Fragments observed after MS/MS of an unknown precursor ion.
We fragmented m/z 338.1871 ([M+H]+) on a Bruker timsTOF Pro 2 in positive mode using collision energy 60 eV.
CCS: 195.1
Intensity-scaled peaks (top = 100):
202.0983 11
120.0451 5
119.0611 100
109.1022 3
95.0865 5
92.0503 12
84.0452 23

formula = C20H23N3O2
smiles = Cc1cc(=O)[nH]c(-c2ccc(NC(=O)CC3CC4CCC3C4)cc2)n1
